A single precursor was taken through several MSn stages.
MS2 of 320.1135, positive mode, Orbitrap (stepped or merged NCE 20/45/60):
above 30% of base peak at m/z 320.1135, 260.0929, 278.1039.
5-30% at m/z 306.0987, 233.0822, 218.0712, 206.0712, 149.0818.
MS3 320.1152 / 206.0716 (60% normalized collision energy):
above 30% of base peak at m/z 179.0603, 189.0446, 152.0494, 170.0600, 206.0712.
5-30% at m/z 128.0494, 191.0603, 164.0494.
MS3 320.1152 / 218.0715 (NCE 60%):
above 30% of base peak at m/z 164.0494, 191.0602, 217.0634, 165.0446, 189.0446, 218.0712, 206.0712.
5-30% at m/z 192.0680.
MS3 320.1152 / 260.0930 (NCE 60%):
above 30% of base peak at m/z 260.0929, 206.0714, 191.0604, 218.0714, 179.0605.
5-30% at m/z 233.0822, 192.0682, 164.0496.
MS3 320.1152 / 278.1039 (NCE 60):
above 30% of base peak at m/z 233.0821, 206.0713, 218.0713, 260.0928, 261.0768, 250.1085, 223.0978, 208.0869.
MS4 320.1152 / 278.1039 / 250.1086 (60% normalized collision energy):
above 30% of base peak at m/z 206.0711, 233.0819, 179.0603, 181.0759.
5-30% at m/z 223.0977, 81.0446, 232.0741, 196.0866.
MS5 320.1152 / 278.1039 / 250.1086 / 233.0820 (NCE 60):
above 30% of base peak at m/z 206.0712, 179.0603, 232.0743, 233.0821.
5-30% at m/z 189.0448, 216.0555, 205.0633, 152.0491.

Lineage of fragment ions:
C17H14N5O2+, minus C2H4O2 gives C15H10N5+
C17H14N5O2+, minus C2H2O gives C15H12N5O+, minus CO gives C14H12N5+, minus H3N gives C14H9N4+
Q: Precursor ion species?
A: [M+H]+
Q: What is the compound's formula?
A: C17H13N5O2
Q: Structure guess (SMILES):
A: COC(=O)c1cc2c([nH]c3ccccc32)c(-c2ccnc(N)n2)n1
